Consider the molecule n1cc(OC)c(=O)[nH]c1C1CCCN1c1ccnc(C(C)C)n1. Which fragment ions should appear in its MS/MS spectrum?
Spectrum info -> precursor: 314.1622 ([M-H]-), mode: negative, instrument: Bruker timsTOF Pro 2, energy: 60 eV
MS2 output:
mz,intensity,formula
136.089,100,C7H10N3-
162.104,67,C9H12N3-
135.093,66,C8H11N2-
121.041,25,C6H5N2O-
108.033,23,
122.048,12,
133.041,11,C7H5N2O-
137.036,5,C6H5N2O2-
95.025,2,C4H3N2O-
124.028,2,
187.100,2,
Ion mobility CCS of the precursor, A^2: 182.5
